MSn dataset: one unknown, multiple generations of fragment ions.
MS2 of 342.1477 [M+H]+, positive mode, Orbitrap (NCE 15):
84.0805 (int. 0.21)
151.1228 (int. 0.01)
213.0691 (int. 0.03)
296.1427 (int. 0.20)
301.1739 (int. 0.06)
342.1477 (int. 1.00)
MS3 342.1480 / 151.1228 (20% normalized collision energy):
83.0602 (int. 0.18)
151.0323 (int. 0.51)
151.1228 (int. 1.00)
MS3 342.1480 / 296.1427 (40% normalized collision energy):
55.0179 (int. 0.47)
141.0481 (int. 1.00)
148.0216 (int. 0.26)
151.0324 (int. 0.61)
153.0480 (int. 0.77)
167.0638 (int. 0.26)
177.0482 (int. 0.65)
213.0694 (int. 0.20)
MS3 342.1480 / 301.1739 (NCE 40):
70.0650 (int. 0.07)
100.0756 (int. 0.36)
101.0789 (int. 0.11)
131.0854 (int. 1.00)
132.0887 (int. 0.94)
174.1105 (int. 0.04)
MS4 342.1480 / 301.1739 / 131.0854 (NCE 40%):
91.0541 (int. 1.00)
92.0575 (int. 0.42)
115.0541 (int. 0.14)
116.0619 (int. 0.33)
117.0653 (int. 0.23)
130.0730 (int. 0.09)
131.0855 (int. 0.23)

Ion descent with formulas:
C15H24N3O4S+, minus C6H9NO4S gives C9H15N2+
C15H24N3O4S+, minus CH2O2 gives C14H22N3O2S+
formula	C15H23N3O4S
smiles	n1(C)cc(S(=O)(=O)N2CCCCC2C(=O)O)c(C2CCCC2)n1
